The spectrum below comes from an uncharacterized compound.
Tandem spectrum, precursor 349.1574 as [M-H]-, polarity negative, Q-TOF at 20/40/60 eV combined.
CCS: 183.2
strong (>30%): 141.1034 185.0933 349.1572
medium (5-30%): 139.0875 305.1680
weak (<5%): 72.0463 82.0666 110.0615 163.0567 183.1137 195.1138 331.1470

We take [M-H]-, so the intact neutral weighs 349.1574 + 1.0073 = 350.1647 Da.
Formula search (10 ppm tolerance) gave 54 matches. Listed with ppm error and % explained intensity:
C18H23FN2O4 +1.4 ppm, 100%
C10H22N8O6 -4.4 ppm, 100%
C21H22N2O3 +4.7 ppm, 100%
C11H20F2N8O3 +5.8 ppm, 100%
The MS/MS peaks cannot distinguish C18H23FN2O4 from C10H22N8O6. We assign C18H23FN2O4 (+1.4 ppm error, RDBE 8).
How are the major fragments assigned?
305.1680 C17H22FN2O2-, loss of carbon dioxide (CO2)
185.0933 C8H13N2O3-, loss of C10H9FO
141.1034 C7H13N2O-, loss of C11H9FO3
139.0875 C7H11N2O-, loss of C11H11FO3
110.0615 C6H8NO-, loss of C12H14FNO3
72.0463 C3H6NO-, loss of C15H16FNO3
Which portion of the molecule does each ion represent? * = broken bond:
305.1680 *C1CCC(C(=O)NC)CN1C(=O)CCCc1ccc(F)cc1
185.0933 *N1CC(C(=O)NC)CCC1C(=O)O
141.1034 *C1CCC(C(=O)NC)CN1*
139.0875 *C1CCC(C(=O)NC)CN1*
Correct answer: C1(C(=O)O)CCC(C(=O)NC)CN1C(=O)CCCc1ccc(F)cc1 with formula C18H23FN2O4
